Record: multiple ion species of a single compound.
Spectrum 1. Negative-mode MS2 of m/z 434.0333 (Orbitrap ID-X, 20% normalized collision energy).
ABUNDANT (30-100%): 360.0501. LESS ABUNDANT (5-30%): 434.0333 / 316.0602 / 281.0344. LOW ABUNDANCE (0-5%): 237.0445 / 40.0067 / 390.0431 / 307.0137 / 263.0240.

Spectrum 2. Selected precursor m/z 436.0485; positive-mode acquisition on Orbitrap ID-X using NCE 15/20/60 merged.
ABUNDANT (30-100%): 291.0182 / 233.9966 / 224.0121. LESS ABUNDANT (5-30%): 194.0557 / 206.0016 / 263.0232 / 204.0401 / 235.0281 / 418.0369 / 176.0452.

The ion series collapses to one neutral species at 435.0406 from 434.0333 as [M-H]-; 435.0412 from 436.0485 as [M+H]+.
Question: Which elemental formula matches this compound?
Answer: C17H14ClN5O5S
Question: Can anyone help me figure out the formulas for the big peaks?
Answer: from the [M-H]- precursor, 281.0344 C10H9N4O4S-, 237.0445 C9H9N4O2S-
Question: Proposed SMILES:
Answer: O=C(O)CCc1nc2c(=O)[nH]c(SCC(=O)Nc3cccc(Cl)c3)nc2[nH]c1=O
